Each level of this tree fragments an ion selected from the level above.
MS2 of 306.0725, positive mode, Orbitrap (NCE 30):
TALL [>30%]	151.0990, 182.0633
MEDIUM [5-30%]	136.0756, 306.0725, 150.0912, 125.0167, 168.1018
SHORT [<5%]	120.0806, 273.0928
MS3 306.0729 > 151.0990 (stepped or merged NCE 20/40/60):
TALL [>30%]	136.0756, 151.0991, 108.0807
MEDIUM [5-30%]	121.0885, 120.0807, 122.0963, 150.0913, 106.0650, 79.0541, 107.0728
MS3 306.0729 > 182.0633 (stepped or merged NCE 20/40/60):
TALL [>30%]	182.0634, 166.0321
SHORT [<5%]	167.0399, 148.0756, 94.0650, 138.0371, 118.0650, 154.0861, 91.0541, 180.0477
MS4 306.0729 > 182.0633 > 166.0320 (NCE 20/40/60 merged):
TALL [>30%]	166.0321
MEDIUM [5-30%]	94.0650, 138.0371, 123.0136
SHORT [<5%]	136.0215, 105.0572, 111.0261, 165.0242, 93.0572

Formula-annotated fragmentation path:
C14H16N3OS2+ -(C5H3N2S2)-> C9H13NO+
C14H16N3OS2+ -(C5H4N2S)-> C9H12NOS+ -(CH4)-> C8H8NOS+
Fragmented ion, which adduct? [M+H]+. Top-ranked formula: C14H15N3OS2. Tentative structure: c1(C)cnc(CSc2nc3sccc3[nH]2)c(C)c1OC.
